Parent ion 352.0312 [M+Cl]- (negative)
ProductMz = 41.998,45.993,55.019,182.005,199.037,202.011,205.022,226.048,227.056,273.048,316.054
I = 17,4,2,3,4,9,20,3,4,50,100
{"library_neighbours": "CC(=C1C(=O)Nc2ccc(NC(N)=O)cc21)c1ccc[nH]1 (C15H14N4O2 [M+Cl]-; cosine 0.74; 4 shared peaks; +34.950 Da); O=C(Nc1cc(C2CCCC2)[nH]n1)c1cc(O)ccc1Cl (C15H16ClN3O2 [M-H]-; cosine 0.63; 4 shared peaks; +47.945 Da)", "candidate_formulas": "C8H9F2N9OS (-0.3 ppm), C12H10F3N3O4 (-1.7 ppm), C15H9F2N3O3 (+1.9 ppm); 31 CHNOPSFCl formulas within 5 ppm", "formula": "C12H10F3N3O4", "precursor_ion": "C12H10ClF3N3O4-", "fragments": "316.054 C12H9F3N3O4-; 273.048 C11H8F3N2O3-; 41.998 CNO-", "diagnostic_ions": "41.998 = cyanate", "rdbe": "8", "class": "Azolidines / Imidazolidines", "name": "nilutamide", "smiles": "CC1(C)NC(=O)N(c2ccc([N+](=O)[O-])c(C(F)(F)F)c2)C1=O", "instrument": "Orbitrap ID-X, MSn scans merged into one pseudo-MS2", "collision_energy": "NCE 15/20/40/60 merged"}
